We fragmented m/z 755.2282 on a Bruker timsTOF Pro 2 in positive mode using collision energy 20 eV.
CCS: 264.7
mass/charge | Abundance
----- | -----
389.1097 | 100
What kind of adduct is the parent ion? [2M+Na]+
Chemical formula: C18H17F3N2O3
